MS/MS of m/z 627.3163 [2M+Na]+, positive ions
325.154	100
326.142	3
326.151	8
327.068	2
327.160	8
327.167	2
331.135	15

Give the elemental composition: C17H22N2O3. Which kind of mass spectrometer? Bruker timsTOF Pro 2. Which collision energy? 20/40/60 eV combined. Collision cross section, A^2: 250.6.
